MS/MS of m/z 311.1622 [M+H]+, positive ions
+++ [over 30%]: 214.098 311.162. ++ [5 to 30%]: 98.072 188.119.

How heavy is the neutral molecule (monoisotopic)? 310.1542
Which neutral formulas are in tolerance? C13H27FN2OS2 (+0.1 ppm), C16H18N6O (+2.3 ppm), C15H23ClN4O (-3.6 ppm); 33 CHNOPSFCl formulas within 10 ppm
So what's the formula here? C16H18N6O
Parent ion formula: C16H19N6O+
Note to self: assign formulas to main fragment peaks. 214.098 C12H12N3O+; 188.119 C11H14N3+; 98.072 C4H8N3+
Which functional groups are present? urea, benzene ring, pyrazole
Any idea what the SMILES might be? Cc1ccccc1-c1cc(NC(=O)Nc2cnn(C)c2)n(C)n1
Instrument: Bruker timsTOF Pro 2
CE: 20 eV
Collision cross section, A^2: 180.2
